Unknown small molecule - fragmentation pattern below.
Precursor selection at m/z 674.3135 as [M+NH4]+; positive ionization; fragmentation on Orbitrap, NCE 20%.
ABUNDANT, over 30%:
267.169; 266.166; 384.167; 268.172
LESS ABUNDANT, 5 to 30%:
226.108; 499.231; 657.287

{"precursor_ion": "C30H48N3O14+", "fragments": "657.287 C30H45N2O14+, 384.167 C18H26NO8+, 226.108 C11H16NO4+", "formula": "C30H44N2O14", "smiles": "O=C(OCOC(=O)C1CCCN1C(=O)CCCCC(=O)N1CCCC1C(=O)OCOC(=O)OC1CCOCC1)OC1CCOCC1", "name": "amyloid P-IN-1"}
